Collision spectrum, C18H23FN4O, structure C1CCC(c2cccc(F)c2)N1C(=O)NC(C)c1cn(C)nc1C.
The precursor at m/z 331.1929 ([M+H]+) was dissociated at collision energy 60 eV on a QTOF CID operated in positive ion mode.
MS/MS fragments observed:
70.0295 <15.0%>[C3H4NO+] 82.0659 <12.2%>[C5H8N+] 97.0767 <58.4%>[C5H9N2+] 109.0455 <59.8%>[C7H6F+] 123.0922 <100.0%>[C7H11N2+] 134.0530 <10.1%>[C9H7F+] 149.0769 <20.8%>[C10H10F+] 166.0983 <8.9%>[C8H12N3O+]
Collision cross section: 177.6
